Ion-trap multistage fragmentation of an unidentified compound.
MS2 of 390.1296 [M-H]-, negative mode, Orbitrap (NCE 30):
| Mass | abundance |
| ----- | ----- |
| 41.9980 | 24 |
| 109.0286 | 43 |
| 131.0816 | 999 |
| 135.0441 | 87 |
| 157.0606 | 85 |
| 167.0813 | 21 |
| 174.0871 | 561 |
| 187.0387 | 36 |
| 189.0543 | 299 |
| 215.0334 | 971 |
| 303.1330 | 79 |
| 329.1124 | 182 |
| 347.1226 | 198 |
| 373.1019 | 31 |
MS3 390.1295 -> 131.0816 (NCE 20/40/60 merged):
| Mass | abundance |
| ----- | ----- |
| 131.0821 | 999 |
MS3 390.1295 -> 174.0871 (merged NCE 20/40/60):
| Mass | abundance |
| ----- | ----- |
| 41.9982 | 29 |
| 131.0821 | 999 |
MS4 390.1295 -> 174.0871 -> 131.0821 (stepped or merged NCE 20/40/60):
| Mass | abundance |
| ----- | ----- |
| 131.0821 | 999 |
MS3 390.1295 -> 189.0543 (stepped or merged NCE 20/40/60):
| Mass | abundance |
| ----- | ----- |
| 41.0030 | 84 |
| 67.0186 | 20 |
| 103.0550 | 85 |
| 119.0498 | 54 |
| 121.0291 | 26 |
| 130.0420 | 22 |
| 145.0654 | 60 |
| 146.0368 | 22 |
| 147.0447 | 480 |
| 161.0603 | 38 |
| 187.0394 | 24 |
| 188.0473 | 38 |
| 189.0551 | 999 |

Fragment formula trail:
C18H20N3O7- -(C13H9NO5)-> C5H11N2O2-
C18H20N3O7- -(C12H8O4)-> C6H12N3O3- -(CHNO)-> C5H11N2O2-
{"formula": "C18H21N3O7", "smiles": "C(C(=O)NC(CCCNC(N)=O)C(=O)O)c1c(C)c2ccc(O)cc2oc1=O", "name": "EiM07-20341"}
